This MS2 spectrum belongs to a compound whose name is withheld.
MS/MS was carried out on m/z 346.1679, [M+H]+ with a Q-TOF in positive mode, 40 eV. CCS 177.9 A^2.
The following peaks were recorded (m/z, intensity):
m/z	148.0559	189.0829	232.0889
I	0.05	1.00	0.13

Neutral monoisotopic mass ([M+H]+): 346.1679 - 1.0073 = 345.1606 Da
Accurate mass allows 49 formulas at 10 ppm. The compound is C17H20FN5O2 (+1.5 ppm, 10 rings plus double bonds).
Subformula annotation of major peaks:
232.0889 C12H11FN3O+, loss of C5H10N2O
189.0829 C11H10FN2+, loss of C6H11N3O2
Solution: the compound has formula C17H20FN5O2 and SMILES Cn1ccnc1C(NC(=O)N1CCNC(=O)CC1)c1cccc(F)c1.
